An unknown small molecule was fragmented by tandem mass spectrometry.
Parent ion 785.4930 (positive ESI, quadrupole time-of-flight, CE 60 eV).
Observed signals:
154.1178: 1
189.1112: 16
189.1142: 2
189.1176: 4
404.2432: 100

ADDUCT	[2M+Na]+
PRECURSOR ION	C44H62N10NaO2+
FORMULA	C22H31N5O
GROUPS	urea; benzene ring; piperidine
NAME	N-[(1-benzylcyclopentyl)methyl]-4-[(1H-1,2,3-triazol-1-yl)methyl]piperidine-1-carboxamide
SMILES	O=C(NCC1(Cc2ccccc2)CCCC1)N1CCC(Cn2ccnn2)CC1
